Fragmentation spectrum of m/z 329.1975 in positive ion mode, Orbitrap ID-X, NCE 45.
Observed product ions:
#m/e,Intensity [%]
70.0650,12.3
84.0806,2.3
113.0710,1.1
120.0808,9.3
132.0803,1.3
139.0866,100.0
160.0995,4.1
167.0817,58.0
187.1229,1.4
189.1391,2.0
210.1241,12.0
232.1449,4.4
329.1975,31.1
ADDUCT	[M+H]+
FORMULA	C18H24N4O2
SMILES	C1CN(c2ccccc2)CCN1CCN1C(=O)C2CCCN2C1=O
